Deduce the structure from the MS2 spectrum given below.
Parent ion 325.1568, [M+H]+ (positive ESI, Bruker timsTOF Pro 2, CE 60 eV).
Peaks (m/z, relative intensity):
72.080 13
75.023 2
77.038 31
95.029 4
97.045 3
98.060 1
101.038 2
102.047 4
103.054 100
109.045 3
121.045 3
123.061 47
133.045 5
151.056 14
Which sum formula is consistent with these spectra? C16H21FN2O4. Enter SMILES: COC(=O)C(C)(C)CNC(=O)NC1CCOc2ccc(F)cc21.
